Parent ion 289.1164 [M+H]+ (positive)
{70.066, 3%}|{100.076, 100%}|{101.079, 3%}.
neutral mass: 288.1086
formula: C13H15F3N2O2
fragments: 100.076 C5H10NO+
diagnostic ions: 100.076 = methylene-morpholinium
smiles: O=C(CN1CCOCC1)Nc1cccc(C(F)(F)F)c1
instrument: Bruker timsTOF Pro 2
collision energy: 40 eV
ccs: 164.6
